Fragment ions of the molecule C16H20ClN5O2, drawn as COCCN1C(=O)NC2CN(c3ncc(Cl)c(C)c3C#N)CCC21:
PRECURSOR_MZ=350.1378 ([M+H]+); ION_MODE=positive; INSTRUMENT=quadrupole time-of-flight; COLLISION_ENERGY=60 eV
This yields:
- mass_to_charge 232.064 | i 53
- mass_to_charge 231.056 | i 25
- mass_to_charge 217.041 | i 34
- mass_to_charge 216.042 | i 33
- mass_to_charge 204.035 | i 23
- mass_to_charge 197.095 | i 35
- mass_to_charge 196.088 | i 24
- mass_to_charge 180.033 | i 45
- mass_to_charge 178.017 | i 24
- mass_to_charge 167.026 | i 16
- mass_to_charge 151.006 | i 100
- mass_to_charge 123.995 | i 17
